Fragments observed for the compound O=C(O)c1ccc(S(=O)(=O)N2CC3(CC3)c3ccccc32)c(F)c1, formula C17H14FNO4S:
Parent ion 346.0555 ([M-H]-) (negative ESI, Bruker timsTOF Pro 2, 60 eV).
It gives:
(74.0159 28) | (94.0220 100) | (144.0815 12) | (157.9844 2)
